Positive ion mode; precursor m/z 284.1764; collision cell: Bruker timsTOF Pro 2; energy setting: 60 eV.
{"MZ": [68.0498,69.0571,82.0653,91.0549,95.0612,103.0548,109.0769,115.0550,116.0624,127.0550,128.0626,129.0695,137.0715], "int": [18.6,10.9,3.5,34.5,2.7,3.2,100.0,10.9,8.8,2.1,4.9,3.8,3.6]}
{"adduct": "[M+H]+", "formula": "C17H21N3O", "smiles": "Cc1n[nH]c(C)c1CC(=O)N1CCC1Cc1ccccc1", "name": "1-(2-benzylazetidin-1-yl)-2-(3,5-dimethyl-1H-pyrazol-4-yl)ethan-1-one"}
